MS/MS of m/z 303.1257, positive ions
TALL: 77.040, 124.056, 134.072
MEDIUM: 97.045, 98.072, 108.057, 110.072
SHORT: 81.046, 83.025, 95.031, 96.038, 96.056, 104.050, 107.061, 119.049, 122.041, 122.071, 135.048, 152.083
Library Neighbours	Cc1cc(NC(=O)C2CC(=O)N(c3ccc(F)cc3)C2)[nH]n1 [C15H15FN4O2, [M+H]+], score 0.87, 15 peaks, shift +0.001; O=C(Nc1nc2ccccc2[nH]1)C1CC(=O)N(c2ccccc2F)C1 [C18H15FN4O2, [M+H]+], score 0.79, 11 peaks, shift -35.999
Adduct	[M+H]+
Neutral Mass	302.1179
Formula	C15H15FN4O2
Groups	amide; lactam; benzene ring; pyrazole; aryl fluoride
Smiles	c1(F)ccccc1N1CC(C(=O)Nc2ccn(C)n2)CC1=O
Instrument	Bruker timsTOF Pro 2
Collision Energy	60 eV
Ccs	169.3
